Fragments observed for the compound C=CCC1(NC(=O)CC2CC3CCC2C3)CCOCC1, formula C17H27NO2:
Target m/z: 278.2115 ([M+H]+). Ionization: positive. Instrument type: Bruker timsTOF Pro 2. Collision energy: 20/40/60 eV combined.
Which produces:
[79.055 8] <C6H7+>
[81.071 10] <C6H9+>
[93.071 5] <C7H9+>
[95.086 43] <C7H11+>
[109.102 8] <C8H13+>
[137.097 5] <C9H13O+>
[154.123 100] <C9H16NO+>
[278.212 14] <C17H28NO2+>
